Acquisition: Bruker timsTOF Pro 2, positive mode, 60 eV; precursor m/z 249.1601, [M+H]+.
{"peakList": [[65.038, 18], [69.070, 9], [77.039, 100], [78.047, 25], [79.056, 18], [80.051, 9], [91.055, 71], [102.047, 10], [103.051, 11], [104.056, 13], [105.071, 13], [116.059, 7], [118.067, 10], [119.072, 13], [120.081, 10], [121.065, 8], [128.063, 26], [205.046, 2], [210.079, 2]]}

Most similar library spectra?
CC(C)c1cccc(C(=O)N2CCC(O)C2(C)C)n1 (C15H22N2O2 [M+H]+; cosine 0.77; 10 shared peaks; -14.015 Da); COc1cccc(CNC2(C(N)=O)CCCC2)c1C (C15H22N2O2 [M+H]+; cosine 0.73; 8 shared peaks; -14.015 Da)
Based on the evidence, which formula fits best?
C14H20N2O2
Formula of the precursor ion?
C14H21N2O2+
Main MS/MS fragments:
91.055 C7H7+, 78.047 C6H6+, 77.039 C6H5+
Molecular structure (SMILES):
CC1CC(NC(=O)NCc2cccc(CO)c2)C1
